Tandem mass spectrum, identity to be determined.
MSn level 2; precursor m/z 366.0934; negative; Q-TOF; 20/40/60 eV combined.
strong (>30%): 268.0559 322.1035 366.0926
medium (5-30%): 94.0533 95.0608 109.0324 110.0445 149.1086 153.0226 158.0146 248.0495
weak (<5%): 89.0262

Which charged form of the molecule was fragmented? [M-H]-
Top-ranked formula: C16H18FN3O4S
Which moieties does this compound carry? carboxylic acid; aniline nitrogen; sulfonamide; benzene ring; imidazole; aryl fluoride
Elucidated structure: CCc1nc(S(=O)(=O)Nc2ccc(C(=O)O)cc2F)cn1CC1CC1
